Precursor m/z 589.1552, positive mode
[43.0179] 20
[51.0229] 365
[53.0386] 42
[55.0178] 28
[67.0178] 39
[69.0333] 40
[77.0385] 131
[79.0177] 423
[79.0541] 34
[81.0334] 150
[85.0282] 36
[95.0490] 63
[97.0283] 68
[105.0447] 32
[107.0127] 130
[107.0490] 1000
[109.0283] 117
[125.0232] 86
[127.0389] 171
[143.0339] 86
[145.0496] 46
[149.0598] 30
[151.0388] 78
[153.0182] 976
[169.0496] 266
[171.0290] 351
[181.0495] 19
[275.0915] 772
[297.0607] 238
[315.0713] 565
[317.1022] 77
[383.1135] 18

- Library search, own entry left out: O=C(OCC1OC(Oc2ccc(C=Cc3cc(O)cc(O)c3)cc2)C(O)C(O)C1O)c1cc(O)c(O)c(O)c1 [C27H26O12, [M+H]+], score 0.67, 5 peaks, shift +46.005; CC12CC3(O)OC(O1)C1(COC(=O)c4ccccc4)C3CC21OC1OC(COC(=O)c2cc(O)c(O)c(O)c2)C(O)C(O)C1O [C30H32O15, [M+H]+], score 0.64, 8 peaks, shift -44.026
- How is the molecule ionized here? [M+H]+
- Formula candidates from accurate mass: C28H28O14 (0.0 ppm), C17H24F4N10O7S (-1.2 ppm), C21H32Cl2F2N6O5S (-3.5 ppm); 440 CHNOPSFCl formulas within 5 ppm
- Top-ranked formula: C28H28O14
- Main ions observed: 315.0713 C13H15O9+; 275.0915 C15H15O5+; 171.0290 C7H7O5+; 169.0496 C8H9O4+; 153.0182 C7H5O4+; 107.0490 C7H7O+; 79.0177 C5H3O+; 51.0229 C4H3+
- In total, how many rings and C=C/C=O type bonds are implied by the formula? 15
- To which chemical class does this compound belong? Flavonoids / Flavonoid glycosides
- Connectivity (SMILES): O=C(OCC1OC(Oc2cc(O)c(C(=O)CCc3ccc(O)cc3)c(O)c2)C(O)C(O)C1O)c1cc(O)c(O)c(O)c1
- Instrument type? Orbitrap ID-X, MSn scans merged into one pseudo-MS2
- CE: stepped or merged NCE 15/20/40/60
